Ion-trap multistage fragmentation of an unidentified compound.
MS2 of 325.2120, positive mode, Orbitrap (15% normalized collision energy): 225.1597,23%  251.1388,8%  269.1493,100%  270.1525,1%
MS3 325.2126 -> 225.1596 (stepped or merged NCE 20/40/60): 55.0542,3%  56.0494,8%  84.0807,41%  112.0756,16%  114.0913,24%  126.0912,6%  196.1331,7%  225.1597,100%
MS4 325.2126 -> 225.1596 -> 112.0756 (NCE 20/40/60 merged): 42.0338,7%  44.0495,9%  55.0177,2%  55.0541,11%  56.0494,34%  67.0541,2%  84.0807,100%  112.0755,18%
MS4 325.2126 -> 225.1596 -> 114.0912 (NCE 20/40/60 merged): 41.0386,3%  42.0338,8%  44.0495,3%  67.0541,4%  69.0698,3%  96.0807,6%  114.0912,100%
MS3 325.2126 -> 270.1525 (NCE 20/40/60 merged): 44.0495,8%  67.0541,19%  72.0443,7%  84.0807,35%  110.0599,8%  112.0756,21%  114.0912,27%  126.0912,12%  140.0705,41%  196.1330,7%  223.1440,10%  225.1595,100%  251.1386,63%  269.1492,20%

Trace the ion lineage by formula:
C17H29N2O4+ -(C5H8O2)-> C12H21N2O2+ -(C6H11NO)-> C6H10NO+
C17H29N2O4+ -(C5H8O2)-> C12H21N2O2+ -(C6H9NO)-> C6H12NO+
ADDUCT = [M+H]+
FORMULA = C17H28N2O4
SMILES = CC(C)(C)OC(=O)N1CCCC(C(=O)N2CC3COCC3C2)C1
